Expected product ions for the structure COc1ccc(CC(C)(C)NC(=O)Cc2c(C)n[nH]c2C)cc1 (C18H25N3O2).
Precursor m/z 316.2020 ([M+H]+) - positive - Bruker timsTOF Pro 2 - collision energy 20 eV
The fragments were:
109.0767/28 <C6H9N2+>
121.0655/5 <C8H9O+>
137.0718/23 <C7H9N2O+>
154.0983/98 <C7H12N3O+>
163.1127/43 <C11H15O+>
316.2028/100 <C18H26N3O2+>
